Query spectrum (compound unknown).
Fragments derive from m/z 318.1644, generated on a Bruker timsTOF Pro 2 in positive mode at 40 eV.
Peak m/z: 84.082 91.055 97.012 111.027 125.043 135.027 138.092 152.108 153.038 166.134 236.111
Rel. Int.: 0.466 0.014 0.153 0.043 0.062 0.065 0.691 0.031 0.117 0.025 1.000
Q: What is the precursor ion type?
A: [M+H]+
Q: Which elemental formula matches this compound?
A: C17H23N3OS
Q: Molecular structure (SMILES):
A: C(C1CCCN1C(=O)CCCc1cccs1)n1cc(C)cn1
